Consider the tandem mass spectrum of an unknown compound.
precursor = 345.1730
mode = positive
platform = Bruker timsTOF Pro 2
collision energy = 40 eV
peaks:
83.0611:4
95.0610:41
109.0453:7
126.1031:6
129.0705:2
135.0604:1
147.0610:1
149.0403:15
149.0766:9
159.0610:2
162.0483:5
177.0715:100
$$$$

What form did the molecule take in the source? [M+H]+
Molecular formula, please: C18H21FN4O2
Identify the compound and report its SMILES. c12ccc(F)cc1c(C)c(C(C)NC(=O)N(C)Cc1cnn(C)c1)o2
So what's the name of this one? 1-[1-(5-fluoro-3-methyl-1-benzofuran-2-yl)ethyl]-3-methyl-3-[(1-methyl-1H-pyrazol-4-yl)methyl]urea
